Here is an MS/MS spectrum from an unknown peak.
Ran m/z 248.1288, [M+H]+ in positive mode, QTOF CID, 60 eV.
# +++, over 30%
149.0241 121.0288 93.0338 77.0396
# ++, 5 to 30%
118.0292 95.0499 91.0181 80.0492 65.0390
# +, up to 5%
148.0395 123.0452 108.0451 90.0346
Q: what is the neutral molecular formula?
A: C14H17NO3
Q: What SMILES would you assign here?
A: CC1CCCC1NC(=O)c1ccc2c(c1)OCO2
